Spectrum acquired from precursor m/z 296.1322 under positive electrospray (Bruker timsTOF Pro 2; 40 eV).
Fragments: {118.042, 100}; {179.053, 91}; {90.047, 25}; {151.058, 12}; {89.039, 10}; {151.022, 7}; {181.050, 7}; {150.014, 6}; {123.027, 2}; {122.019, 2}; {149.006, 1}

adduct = [M+H]+
formula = C15H21NO3S
smiles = S(CC)Cc1ccc(C(=O)NCC(C)(C)C(=O)O)cc1
